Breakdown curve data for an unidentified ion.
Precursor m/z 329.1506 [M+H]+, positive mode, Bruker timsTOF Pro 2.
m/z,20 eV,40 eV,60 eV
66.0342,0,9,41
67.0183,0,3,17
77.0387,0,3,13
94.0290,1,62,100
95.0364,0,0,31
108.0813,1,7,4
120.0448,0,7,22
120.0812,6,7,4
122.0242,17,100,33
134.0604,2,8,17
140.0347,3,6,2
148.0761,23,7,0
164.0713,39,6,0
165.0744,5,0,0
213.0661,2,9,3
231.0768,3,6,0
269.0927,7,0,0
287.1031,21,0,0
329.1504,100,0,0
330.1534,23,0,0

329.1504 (C18H21N2O4+) rules the low-energy spectrum, and 94.0290 (C5H4NO+) rules the high-energy one.
- Proposed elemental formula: C18H20N2O4
- Translate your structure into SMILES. CC(C)n1ccc(C(=O)Nc2ccccc2OC2COC2)cc1=O
